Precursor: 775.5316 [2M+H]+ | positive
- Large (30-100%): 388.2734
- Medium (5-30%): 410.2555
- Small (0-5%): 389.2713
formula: C21H33N5O2
precursor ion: C42H67N10O4+
rdbe: 8
instrument: Bruker timsTOF Pro 2
collision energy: 20 eV
ccs: 282.2
